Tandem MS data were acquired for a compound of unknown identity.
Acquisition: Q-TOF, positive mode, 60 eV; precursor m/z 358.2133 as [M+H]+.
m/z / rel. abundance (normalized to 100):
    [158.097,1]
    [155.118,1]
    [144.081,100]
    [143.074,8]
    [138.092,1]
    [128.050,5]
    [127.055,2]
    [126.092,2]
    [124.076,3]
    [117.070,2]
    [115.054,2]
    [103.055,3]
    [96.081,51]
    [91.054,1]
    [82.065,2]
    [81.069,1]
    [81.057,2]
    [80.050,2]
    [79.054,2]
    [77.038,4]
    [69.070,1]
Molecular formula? C20H27N3O3
Tentative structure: CNC(=O)CC1(O)CCCN(C(=O)CCc2cn(C)c3ccccc23)C1
